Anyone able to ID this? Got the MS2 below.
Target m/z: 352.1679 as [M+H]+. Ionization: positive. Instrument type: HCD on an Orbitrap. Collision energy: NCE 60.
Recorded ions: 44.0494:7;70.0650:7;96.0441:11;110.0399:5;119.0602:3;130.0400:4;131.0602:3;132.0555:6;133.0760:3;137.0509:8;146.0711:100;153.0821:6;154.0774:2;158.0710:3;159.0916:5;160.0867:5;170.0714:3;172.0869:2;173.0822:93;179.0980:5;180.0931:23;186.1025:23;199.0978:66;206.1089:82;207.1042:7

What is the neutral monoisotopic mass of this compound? 351.1608
Which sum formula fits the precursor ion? C18H19FN7+
Which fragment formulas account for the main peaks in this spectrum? 206.1089 C11H13FN3+, 199.0978 C11H11N4+, 180.0931 C9H11FN3+, 173.0822 C9H9N4+, 146.0711 C8H8N3+
What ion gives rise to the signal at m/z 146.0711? C8H8N3+
The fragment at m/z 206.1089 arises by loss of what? C7H6N4
Anyone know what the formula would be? C18H18FN7
Rings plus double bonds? 13
Predicted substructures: aniline nitrogen; pyridine; piperazine; pyrimidine; aryl fluoride
Identify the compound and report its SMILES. Fc1c(C2CC2)ncnc1N1CCN(c2ncnc3cnccc23)CC1
